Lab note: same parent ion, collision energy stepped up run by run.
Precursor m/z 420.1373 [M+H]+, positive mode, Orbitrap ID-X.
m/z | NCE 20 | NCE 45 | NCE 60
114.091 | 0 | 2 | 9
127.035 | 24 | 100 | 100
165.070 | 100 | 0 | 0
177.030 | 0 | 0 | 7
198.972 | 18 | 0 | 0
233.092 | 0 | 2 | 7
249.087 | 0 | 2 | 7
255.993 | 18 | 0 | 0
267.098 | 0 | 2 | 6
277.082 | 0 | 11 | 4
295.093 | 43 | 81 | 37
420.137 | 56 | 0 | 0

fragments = 127.035 C7H5F2+
formula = C20H19F2N3O5
class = Pyridinecarboxylic acids and derivatives
smiles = CC1CCOC2Cn3cc(C(=O)NCc4ccc(F)cc4F)c(=O)c(O)c3C(=O)N12
name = Dolutegravir
